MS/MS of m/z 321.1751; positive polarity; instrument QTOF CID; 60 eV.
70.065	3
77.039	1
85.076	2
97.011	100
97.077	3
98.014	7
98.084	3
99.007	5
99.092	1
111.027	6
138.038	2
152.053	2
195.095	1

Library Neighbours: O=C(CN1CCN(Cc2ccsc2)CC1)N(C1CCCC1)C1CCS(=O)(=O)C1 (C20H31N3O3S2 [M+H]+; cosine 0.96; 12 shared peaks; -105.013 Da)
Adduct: [M+H]+
Candidate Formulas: C17H30Cl2O (+1.4 ppm), C10H23F3N4O4 (+2.1 ppm), C16H24N4OS (+2.3 ppm), C13H28N4OS2 (-8.2 ppm); 27 CHNOPSFCl formulas within 10 ppm
Formula: C16H24N4OS
Fragments: 111.027 C6H7S+, 97.077 C5H9N2+, 97.011 C5H5S+
Groups: tertiary amine; piperazine; thiophene
Smiles: CC(C)(C)c1nnc(CN2CCN(Cc3ccsc3)CC2)o1
